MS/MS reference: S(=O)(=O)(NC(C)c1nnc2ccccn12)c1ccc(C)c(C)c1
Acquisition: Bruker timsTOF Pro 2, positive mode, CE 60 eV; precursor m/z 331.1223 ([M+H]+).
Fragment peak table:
high (30-100%) at m/z 93.045; 105.070; 120.056.
mid (5-30%) at m/z 77.039; 78.035; 79.054; 103.055; 147.067.
Ion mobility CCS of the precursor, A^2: 178.8
